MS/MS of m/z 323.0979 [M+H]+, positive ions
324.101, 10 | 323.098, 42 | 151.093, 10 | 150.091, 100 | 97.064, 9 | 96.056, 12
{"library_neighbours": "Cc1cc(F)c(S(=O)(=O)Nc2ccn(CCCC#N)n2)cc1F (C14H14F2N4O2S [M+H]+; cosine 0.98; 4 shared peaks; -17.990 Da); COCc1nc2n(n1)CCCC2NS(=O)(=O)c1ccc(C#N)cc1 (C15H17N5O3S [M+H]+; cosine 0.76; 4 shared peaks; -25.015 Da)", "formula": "C14H15FN4O2S", "rdbe": "9", "groups": "nitrile; sulfonamide; benzene ring; pyrazole; aryl fluoride", "smiles": "Cc1cc(F)cc(S(=O)(=O)Nc2ccn(CCCC#N)n2)c1", "instrument": "Bruker timsTOF Pro 2", "collision_energy": "20 eV", "ccs": "172.0"}
